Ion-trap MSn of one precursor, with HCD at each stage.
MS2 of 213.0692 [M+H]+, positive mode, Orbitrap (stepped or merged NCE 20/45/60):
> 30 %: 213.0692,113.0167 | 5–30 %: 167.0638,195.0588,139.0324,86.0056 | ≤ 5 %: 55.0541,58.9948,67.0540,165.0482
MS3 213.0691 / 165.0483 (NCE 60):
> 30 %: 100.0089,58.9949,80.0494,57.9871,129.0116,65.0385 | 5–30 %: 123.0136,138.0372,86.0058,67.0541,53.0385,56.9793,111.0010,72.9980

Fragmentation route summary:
C9H13N2O2S+, minus CH4O2 gives C8H9N2S+
Question: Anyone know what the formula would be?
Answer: C9H12N2O2S
Question: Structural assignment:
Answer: C1(C(=O)O)CCN(c2nccs2)CC1
